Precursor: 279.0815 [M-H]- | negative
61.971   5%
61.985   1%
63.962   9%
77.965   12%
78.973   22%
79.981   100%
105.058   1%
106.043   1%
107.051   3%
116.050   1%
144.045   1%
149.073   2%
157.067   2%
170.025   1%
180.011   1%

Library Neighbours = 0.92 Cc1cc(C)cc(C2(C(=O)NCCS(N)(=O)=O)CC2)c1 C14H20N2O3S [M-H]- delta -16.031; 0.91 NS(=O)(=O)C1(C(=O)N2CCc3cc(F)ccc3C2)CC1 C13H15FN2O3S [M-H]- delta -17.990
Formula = C13H16N2O3S
Fragments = 79.981 H2NO2S-; 78.973 HNO2S-; 77.965 NO2S-; 63.962 O2S-; 61.971 NOS-
Smiles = Cc1ccc(S(N)(=O)=O)c(C(=O)NC2CC=CC2)c1
Instrument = Bruker timsTOF Pro 2
Collision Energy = 60 eV
